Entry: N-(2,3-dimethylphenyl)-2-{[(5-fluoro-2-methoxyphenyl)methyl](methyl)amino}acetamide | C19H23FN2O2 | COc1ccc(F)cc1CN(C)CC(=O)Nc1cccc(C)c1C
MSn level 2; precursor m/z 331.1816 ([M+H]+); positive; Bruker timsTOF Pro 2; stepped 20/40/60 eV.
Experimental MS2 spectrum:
83.0291   15 (C5H4F+); 91.0543   3 (C7H7+);
109.0451   100 (C7H6F+); 111.0605   11 (C7H8F+);
134.0970   4 (C9H12N+); 139.0559   93 (C8H8FO+);
182.0984   19 (C10H13FNO+); 260.1450   11;
331.1820   27 (C19H24FN2O2+)
CCS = 176.3
